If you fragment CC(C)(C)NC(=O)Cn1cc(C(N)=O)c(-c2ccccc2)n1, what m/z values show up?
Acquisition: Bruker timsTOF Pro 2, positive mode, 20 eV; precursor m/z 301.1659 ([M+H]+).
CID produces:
'200.0820','5' [C11H10N3O+]|'228.0765','11' [C12H10N3O2+]|'245.1036','100' [C12H13N4O2+]|'301.1657','10' [C16H21N4O2+]
